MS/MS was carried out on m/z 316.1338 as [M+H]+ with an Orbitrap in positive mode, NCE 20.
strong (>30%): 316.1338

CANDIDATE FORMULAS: C14H17N7S (-0.3 ppm), C12H26ClNO4S (-1.9 ppm), C11H24ClFN3O2P (-4.3 ppm); 24 CHNOPSFCl formulas within 5 ppm
FORMULA: C14H17N7S
